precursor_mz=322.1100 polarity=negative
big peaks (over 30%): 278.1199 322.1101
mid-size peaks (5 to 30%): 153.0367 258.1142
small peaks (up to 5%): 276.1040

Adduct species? [M-H]-. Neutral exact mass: 323.1169. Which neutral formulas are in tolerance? C16H18FNO5 (+1.2 ppm), C12H23ClN3O3P (+2.2 ppm), C19H17NO4 (+4.7 ppm), C9H18F5N5S (-9.4 ppm); 50 CHNOPSFCl formulas within 10 ppm. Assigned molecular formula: C16H18FNO5. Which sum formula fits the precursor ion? C16H17FNO5-. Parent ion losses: CO2 (carbon dioxide) to 278.1199; CH2O2 (formic acid (or H2O + CO)) to 276.1040. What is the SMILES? COC(=O)c1cc(F)cc(C(=O)N2CCCC(C)C2C(=O)O)c1. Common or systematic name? 1-[3-fluoro-5-(methoxycarbonyl)benzoyl]-3-methylpiperidine-2-carboxylic acid. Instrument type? Bruker timsTOF Pro 2. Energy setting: 20 eV. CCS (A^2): 175.7.
